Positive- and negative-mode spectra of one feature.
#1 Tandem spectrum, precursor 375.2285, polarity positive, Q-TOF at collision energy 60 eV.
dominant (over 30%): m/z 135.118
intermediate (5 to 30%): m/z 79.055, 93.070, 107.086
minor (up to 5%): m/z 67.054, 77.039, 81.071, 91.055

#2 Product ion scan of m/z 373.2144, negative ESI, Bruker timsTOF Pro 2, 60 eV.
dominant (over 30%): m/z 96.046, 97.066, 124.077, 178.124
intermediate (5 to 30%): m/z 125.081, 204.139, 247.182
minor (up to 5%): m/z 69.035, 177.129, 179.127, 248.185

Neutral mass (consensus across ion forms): 374.2212 from 375.2285 as [M+H]+; 374.2217 from 373.2144 as [M-H]-
Q: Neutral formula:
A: C21H30N2O4
Q: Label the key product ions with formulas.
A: from the [M-H]- precursor, 247.182 C15H23N2O-; 204.139 C13H18NO-; 178.124 C11H16NO-; 124.077 C7H10NO-; 96.046 C5H6NO-
Q: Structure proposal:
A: O=C(N1CCN(C(=O)C2(C(=O)O)CCC2)CC1)C12CC3CC(CC(C3)C1)C2
